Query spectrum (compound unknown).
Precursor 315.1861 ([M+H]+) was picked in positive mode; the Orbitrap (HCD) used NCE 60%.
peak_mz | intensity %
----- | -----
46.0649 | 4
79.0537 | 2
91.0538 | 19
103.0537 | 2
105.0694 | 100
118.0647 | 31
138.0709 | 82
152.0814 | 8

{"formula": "C19H23FN2O", "smiles": "CN(C)C(CNC(=O)CCc1ccccc1)c1ccc(F)cc1"}
